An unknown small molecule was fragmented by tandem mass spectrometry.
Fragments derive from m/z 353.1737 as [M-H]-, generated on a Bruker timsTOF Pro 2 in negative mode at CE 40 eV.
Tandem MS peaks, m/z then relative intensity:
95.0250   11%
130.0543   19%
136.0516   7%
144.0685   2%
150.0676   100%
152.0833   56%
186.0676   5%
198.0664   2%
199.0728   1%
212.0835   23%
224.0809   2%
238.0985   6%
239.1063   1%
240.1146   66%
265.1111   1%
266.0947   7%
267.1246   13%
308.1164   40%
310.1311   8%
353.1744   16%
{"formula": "C18H22N6O2", "smiles": "Cc1nc2cc(C(=O)N3CCC(c4nc(N(C)C)no4)CC3)ccc2[nH]1"}
